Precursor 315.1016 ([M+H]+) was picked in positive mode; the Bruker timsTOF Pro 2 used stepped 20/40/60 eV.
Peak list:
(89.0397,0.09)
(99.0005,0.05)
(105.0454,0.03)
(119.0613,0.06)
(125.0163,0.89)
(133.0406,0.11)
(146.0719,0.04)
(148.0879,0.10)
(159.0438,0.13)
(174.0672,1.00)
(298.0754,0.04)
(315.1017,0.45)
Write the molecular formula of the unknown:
C16H15ClN4O
Contained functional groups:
amide, benzene ring, pyrazole, aryl chloride
2D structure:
Cn1cc(-c2c[nH]cc2C(=O)NCc2ccc(Cl)cc2)cn1
Molecule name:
N-[(4-chlorophenyl)methyl]-4-(1-methyl-1H-pyrazol-4-yl)-1H-pyrrole-3-carboxamide
